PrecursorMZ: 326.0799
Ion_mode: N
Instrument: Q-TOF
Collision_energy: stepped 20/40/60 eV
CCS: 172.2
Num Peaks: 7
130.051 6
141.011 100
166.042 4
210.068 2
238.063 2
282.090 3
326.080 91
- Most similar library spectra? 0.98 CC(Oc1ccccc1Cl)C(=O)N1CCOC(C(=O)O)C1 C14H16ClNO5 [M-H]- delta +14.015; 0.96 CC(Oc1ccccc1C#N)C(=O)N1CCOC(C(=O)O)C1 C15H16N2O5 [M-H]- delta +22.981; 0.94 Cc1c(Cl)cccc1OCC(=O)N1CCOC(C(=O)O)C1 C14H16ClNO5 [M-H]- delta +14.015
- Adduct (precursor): [M-H]-
- What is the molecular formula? C15H18ClNO5
- Parent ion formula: C15H17ClNO5-
- Write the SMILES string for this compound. OC(=O)C1CN(C(=O)C(C)Oc2cc(C)ccc2Cl)CCO1
- Exam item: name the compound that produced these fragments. 4-[2-(2-chloro-5-methylphenoxy)propanoyl]morpholine-2-carboxylic acid
